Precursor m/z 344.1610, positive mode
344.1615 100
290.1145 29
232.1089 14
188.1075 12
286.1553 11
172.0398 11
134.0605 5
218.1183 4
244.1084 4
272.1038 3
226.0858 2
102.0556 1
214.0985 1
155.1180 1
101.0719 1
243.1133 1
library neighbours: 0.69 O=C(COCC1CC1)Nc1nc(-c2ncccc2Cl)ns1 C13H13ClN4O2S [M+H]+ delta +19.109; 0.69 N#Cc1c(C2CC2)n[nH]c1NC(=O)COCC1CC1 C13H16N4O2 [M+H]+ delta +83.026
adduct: [M+H]+
neutral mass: 343.1532
candidate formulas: C18H21N3O4 (+1.5 ppm), C15H25ClF3NO2 (+3.3 ppm), C10H25N5O6S (+3.4 ppm), C14H27ClFNO5 (-7.2 ppm), C12H26ClN3O6 (+7.9 ppm); 52 CHNOPSFCl formulas within 10 ppm
formula: C18H21N3O4
rdbe: 10
smiles: O=C1NCCN(C(=O)COCC2CC2)C1Cc1nc2ccccc2o1
instrument: Bruker timsTOF Pro 2
collision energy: 20 eV
ccs: 181.8
